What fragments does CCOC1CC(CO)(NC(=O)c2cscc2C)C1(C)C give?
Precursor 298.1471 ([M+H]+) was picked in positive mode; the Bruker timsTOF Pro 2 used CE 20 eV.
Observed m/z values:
Product m/z | int | annotation
:--- | :--- | :---
93.0705 | 3 | C7H9+
95.0862 | 2 | C7H11+
97.0653 | 2 | C6H9O+
110.0968 | 37 | C7H12N+
111.0811 | 14 | C7H11O+
125.0061 | 100 | C6H5OS+
139.1122 | 4 | C9H15O+
142.0328 | 6 | C6H8NOS+
234.0957 | 3 | C13H16NOS+
252.1060 | 6 | C13H18NO2S+
298.1477 | 38 | C15H24NO3S+
Ion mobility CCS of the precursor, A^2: 166.8
